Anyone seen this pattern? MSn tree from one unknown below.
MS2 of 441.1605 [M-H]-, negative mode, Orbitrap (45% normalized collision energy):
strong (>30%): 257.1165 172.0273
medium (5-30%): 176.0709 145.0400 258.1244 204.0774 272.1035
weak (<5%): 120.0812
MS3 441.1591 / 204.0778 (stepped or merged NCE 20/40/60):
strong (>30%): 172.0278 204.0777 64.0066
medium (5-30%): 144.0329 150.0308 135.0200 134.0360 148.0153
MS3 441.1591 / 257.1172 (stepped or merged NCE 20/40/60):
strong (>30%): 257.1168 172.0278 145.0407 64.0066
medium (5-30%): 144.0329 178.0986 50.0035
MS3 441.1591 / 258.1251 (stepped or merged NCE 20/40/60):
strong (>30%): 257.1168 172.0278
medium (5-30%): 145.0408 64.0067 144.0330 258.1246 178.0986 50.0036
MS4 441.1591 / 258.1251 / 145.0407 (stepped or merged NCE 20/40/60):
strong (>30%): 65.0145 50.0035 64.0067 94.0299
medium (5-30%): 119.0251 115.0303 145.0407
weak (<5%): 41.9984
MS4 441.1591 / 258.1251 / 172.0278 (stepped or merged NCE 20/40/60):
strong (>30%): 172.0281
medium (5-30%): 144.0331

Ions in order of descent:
C22H25N4O4S-, minus C12H15NO2S gives C10H10N3O2-
C22H25N4O4S-, minus C8H9NO2S gives C14H16N3O2-, minus C6H11NO gives C8H5N2O-
C22H25N4O4S-, minus C8H9NO2S gives C14H16N3O2-, minus C5H12N gives C9H4N2O2-
Composition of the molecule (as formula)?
C22H26N4O4S
Output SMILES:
Cc1ccc(N(C)S(=O)(=O)c2cc(-c3[nH]ncc3C(=O)N3CCCCC3)oc2C)cc1
Identify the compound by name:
N,2-DIMETHYL-N-(4-METHYLPHENYL)-5-[4-(PIPERIDINE-1-CARBONYL)-1H-PYRAZOL-5-YL]FURAN-3-SULFONAMIDE
